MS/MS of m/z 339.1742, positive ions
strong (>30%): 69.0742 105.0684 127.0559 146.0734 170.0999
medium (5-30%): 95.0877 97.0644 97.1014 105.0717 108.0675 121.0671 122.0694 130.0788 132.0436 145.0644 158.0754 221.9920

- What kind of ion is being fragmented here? [M+H]+
- So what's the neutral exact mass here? 338.1664
- What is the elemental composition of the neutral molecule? C17H26N2O3S
- Exercise: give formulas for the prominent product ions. 146.0734 C10H10O+; 127.0559 C10H7+; 105.0684 C8H9+
- Elucidated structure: COc1ccccc1C1(CNS(=O)(=O)N(C)C(C)C2CC2)CC1
- Instrument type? Bruker timsTOF Pro 2
- Energy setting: 60 eV
- Collision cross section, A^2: 252.9
